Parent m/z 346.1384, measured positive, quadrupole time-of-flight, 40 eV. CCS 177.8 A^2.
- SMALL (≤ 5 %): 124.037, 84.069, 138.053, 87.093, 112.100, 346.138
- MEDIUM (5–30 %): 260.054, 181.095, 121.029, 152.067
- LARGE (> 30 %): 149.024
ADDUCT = [M+H]+
FORMULA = C15H18F3N3O3
SMILES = O=C(O)c1cccc(C(=O)NCC(N2CCNCC2)C(F)(F)F)c1
NAME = 3-{[3,3,3-trifluoro-2-(piperazin-1-yl)propyl]carbamoyl}benzoic acid
